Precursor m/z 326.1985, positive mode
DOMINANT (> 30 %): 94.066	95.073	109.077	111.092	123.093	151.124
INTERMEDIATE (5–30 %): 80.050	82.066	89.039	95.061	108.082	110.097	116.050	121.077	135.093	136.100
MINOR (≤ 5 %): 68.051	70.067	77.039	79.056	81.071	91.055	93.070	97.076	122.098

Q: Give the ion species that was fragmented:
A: [M+H]+
Q: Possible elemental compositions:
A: C18H23N5O (+3.0 ppm), C14H28FNO6 (+3.6 ppm), C10H27N7O3S (+5.0 ppm), C15H33ClNO2P (-7.7 ppm); 20 CHNOPSFCl formulas within 10 ppm
Q: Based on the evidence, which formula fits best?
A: C18H23N5O
Q: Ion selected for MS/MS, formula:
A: C18H24N5O+
Q: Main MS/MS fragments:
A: 151.124 C9H15N2+; 136.100 C8H12N2+; 135.093 C8H11N2+; 123.093 C7H11N2+; 116.050 C8H6N+; 111.092 C6H11N2+; 109.077 C6H9N2+; 94.066 C6H8N+
Q: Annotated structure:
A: Cc1nn(C)c(C)c1CC(C)NC(=O)NCc1cccc(C#N)c1
Q: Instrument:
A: Bruker timsTOF Pro 2
Q: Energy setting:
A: 60 eV
Q: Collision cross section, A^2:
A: 170.8
